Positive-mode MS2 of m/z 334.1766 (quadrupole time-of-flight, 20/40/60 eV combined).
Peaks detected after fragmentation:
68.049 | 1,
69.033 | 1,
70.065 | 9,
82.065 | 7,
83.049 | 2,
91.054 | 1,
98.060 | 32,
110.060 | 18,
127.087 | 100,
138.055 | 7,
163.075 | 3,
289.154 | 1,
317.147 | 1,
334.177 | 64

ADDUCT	[M+H]+
CANDIDATE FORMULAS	C17H23N3O4 (+1.4 ppm), C15H25F2N3OS (+2.1 ppm), C10H20F5N7 (-2.1 ppm), C12H23F4N3O3 (+5.3 ppm), C17H23F4NO (-6.8 ppm); 31 CHNOPSFCl formulas within 10 ppm
FORMULA	C17H23N3O4
PRECURSOR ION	C17H24N3O4+
FRAGMENTS	163.075 C10H11O2+, 138.055 C7H8NO2+, 127.087 C6H11N2O+, 110.060 C6H8NO+, 98.060 C5H8NO+, 82.065 C5H8N+, 70.065 C4H8N+
SMILES	NC(=O)C1CCN(CC(=O)NCCc2ccc3c(c2)OCCO3)C1
